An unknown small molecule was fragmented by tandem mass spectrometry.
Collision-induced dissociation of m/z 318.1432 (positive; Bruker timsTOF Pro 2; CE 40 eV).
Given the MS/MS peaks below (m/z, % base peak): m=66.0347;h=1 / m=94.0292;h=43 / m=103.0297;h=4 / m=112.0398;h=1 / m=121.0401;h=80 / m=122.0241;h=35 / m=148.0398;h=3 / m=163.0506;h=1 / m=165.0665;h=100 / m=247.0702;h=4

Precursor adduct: [M+H]+
Molecular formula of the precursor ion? C14H19F3N3O2+
Assign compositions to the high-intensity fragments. 165.0665 C8H9N2O2+, 121.0401 C6H5N2O+, 94.0292 C5H4NO+
How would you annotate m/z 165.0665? C8H9N2O2+
Assigned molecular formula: C14H18F3N3O2
Putative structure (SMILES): c1ccc(C(=O)N2CCN(CC(F)(F)F)CC2(C)C)[nH]c1=O
